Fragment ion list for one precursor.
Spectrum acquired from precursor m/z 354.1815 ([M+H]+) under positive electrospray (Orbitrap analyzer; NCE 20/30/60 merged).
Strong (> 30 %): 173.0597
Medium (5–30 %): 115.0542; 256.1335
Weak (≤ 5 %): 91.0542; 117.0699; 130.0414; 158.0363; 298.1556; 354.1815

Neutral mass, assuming [M+H]+: 354.1815 - 1.0073 = 353.1742 Da.
Against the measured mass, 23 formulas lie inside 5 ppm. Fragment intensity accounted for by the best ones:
C20H23N3O3 +0.8 ppm, 100%
C13H23N9OS -1.1 ppm, 100%
C15H24ClN7O +3.2 ppm, 100%
Equal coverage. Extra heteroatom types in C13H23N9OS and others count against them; C20H23N3O3 stands (+0.8 ppm, RDBE 11).
Top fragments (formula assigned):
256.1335 C16H18NO2+, loss of C4H6N2O
173.0597 C11H9O2+, loss of C9H15N3O
115.0542 C9H7+, loss of C11H17N3O3
Pretty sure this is CCc1ccc2occ(C(=O)N3CCCCC3c3noc(CC)n3)c2c1 - formula checks out as C20H23N3O3.
